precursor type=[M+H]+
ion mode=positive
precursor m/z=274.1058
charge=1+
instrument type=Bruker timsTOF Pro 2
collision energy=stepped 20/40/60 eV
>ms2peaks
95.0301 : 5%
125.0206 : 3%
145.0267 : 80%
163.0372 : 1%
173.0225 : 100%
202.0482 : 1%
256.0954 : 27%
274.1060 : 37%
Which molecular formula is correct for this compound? C13H14F3NO2
Structural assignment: c1ccc(C(F)(F)F)cc1C(=O)N1CCC(O)CC1
